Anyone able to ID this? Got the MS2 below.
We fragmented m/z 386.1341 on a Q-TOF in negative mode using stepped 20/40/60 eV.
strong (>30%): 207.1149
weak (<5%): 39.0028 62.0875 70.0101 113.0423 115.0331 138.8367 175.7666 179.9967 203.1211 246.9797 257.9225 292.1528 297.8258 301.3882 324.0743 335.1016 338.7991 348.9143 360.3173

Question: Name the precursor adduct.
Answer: [M-H]-
Question: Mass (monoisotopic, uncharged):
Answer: 387.1417
Question: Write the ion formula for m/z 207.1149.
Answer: C11H15N2O2-
Question: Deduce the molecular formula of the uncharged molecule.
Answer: C20H22FN3O2S
Question: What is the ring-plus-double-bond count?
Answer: 11
Question: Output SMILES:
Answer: O=C(NC1(C(=O)NCC2CC2)CCCC1)c1cnc(-c2ccccc2F)s1
